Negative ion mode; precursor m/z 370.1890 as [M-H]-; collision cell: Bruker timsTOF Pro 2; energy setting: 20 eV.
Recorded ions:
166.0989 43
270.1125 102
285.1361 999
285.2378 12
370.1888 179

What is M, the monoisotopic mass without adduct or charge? 371.1957
Possible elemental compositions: C19H25N5O3 (+1.4 ppm), C18H30ClN3O3 (-3.5 ppm), C17H24F3N5O (+8.0 ppm); 50 CHNOPSFCl formulas within 10 ppm
Which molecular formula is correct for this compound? C19H25N5O3
Groups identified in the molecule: amide, urea, benzene ring, piperidine
Give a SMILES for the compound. Cc1noc(C2CCN(C(=O)c3ccc(NC(=O)NC(C)C)cc3)CC2)n1
